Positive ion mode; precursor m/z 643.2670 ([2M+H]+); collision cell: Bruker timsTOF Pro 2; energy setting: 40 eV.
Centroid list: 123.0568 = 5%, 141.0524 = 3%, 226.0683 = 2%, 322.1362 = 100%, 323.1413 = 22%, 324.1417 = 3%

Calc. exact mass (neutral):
321.1289
Formula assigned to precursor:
C32H35F4N6O4+
Interpreted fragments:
322.1362 C16H18F2N3O2+
How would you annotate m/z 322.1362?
C16H18F2N3O2+
Determine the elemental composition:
C16H17F2N3O2
In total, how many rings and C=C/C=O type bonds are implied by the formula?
9
Functional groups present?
amide, alcohol, benzene ring, pyrrolidine, pyrazole, aryl fluoride
Any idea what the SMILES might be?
Cc1nn(C)cc1C(=O)N1CC(O)CC1c1cc(F)ccc1F
